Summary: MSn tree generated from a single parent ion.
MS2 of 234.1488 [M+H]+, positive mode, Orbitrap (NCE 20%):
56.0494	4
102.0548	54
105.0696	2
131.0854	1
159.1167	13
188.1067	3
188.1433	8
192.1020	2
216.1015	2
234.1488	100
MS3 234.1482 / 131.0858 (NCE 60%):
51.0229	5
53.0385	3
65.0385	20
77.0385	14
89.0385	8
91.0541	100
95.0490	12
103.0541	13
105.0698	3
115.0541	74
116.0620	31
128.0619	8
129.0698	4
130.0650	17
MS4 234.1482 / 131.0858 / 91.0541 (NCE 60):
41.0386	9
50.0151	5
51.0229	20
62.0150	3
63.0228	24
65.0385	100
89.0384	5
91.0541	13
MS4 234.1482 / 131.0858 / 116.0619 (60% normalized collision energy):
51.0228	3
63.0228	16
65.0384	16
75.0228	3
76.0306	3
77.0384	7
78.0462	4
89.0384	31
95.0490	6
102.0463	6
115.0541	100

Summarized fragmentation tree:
C14H20NO2+, minus C4H9NO2 gives C10H11+, minus C3H4 gives C7H7+
C14H20NO2+, minus C4H9NO2 gives C10H11+, minus CH3 gives C9H8+
So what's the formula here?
C14H19NO2
SMILES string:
Cc1ccccc1C1CC(C)N(CC(=O)O)C1
